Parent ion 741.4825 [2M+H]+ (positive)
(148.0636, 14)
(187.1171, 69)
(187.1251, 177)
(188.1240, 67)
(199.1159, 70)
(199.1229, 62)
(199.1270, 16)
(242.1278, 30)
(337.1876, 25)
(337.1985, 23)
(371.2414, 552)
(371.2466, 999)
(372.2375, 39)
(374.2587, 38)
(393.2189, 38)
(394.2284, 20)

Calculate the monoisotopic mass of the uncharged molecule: 370.2369
Which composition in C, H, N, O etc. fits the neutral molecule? C21H30N4O2
Which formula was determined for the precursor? C42H61N8O4+
Major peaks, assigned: 199.1229 C13H15N2+
Functional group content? urea; benzene ring; pyrazole
Deduced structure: CC(C)c1nn(-c2ccccc2)cc1CNC(=O)NCC1CCOC1(C)C
Instrument: Bruker timsTOF Pro 2
CE: 40 eV
Collision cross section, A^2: 282.4
